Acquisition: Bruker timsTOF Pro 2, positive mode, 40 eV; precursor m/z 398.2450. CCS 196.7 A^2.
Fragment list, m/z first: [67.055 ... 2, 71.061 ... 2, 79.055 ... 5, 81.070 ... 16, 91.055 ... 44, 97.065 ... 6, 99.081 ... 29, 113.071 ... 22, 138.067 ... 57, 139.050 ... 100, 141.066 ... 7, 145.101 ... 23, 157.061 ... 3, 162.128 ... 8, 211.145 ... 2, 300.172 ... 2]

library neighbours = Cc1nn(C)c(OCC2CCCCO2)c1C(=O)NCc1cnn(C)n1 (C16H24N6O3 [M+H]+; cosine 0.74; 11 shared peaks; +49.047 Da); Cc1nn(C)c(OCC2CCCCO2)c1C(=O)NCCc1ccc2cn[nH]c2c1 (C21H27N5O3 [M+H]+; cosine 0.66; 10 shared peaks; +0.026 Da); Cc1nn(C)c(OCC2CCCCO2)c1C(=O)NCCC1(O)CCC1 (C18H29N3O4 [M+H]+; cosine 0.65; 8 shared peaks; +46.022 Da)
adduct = [M+H]+
candidate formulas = C23H31N3O3 (+3.0 ppm), C15H36ClN7OS (-3.4 ppm), C18H31F4N3O2 (+6.3 ppm), C19H27N9O (+9.7 ppm); 47 CHNOPSFCl formulas within 10 ppm
formula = C23H31N3O3
fragments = 145.101 C11H13+; 139.050 C6H7N2O2+; 138.067 C6H8N3O+; 99.081 C6H11O+; 91.055 C7H7+
name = 1,3-dimethyl-5-[(oxan-2-yl)methoxy]-N-[(3-phenylcyclobutyl)methyl]-1H-pyrazole-4-carboxamide
smiles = Cc1nn(C)c(OCC2CCCCO2)c1C(=O)NCC1CC(c2ccccc2)C1
